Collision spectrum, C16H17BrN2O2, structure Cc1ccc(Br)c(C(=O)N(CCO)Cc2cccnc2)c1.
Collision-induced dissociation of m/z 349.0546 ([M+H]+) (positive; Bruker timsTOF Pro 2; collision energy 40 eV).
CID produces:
**High, > 30 %** 196.960 [C8H6BrO+]
**Mid, 5–30 %** 92.050 [C6H6N+]; 94.065 [C6H8N+]; 168.965 [C7H6Br+]; 195.976 [C8H7BrN+]; 197.969 [C8H7BrO+]
**Low, ≤ 5 %** 65.039; 90.047 [C7H6+]; 107.061 [C6H7N2+]; 151.087 [C8H11N2O+]; 349.056 [C16H18BrN2O2+]
